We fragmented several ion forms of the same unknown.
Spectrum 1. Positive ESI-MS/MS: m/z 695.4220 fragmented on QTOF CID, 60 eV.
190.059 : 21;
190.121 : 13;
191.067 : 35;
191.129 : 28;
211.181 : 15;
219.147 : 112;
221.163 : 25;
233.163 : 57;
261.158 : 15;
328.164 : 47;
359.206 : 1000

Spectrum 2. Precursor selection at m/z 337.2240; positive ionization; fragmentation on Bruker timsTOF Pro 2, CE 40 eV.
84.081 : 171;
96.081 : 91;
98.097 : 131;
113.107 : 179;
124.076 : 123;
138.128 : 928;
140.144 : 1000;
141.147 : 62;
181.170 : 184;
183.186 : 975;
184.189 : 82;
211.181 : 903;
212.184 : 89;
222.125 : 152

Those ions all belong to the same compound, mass 336.2164 from 695.4220 as [2M+Na]+, 336.2167 from 337.2240 as [M+H]+.
Composition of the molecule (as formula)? C17H28N4O3
For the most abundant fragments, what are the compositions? from the [M+H]+ precursor, 211.181 C12H23N2O+; 183.186 C11H23N2+; 181.170 C11H21N2+; 140.144 C9H18N+; 138.128 C9H16N+
Connectivity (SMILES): Cc1cc(NC(=O)CN(C)C2CCCN(CC(C)(C)C)C2=O)no1
